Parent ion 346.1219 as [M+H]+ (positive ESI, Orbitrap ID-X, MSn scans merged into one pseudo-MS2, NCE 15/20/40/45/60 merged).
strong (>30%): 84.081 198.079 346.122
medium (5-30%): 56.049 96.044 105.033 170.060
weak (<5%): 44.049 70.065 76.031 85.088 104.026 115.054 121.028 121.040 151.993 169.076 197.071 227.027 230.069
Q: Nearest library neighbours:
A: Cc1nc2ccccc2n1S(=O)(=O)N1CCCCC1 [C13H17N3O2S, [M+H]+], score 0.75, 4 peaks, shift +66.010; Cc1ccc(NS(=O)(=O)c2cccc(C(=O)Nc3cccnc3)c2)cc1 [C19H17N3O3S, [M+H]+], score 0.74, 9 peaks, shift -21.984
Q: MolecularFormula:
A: C17H19N3O3S
Q: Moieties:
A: amide; sulfonamide; benzene ring; pyridine; piperidine
Q: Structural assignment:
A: O=C(Nc1cccnc1)c1cccc(S(=O)(=O)N2CCCCC2)c1
